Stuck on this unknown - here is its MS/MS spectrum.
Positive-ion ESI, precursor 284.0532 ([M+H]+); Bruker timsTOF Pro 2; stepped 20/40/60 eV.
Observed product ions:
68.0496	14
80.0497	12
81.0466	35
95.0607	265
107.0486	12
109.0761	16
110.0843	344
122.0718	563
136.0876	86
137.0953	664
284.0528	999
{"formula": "C11H13N3O2S2", "smiles": "CN(C)c1ccc(NS(=O)(=O)c2cccs2)cn1"}
